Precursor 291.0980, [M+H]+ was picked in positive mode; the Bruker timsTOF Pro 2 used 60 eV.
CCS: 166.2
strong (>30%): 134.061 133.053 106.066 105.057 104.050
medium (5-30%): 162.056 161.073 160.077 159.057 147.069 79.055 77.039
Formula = C14H14N2O5
Rdbe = 9
Groups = carboxylic acid; amide; pyridine; morpholine; furan
Smiles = Cc1ccc2oc(C(=O)N3CCOC(C(=O)O)C3)cc2n1
